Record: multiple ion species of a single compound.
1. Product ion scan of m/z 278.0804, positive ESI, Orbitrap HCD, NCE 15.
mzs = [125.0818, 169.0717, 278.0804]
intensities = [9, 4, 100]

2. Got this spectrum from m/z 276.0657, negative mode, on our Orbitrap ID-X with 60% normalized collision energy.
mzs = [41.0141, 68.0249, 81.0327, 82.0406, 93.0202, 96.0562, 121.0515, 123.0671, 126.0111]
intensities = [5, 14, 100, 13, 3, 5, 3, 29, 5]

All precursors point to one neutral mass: 277.0731 from 278.0804 as [M+H]+; 277.0730 from 276.0657 as [M-H]-.
1. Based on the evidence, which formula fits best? C12H12ClN5O
2. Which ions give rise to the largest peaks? from the [M-H]- precursor, 126.0111 C6H5ClN-; 123.0671 C5H7N4-; 82.0406 C3H4N3-; 81.0327 C3H3N3-; 68.0249 C2H2N3-
3. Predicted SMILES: O=C(Nc1ccccc1Cl)N1CCn2cnnc2C1
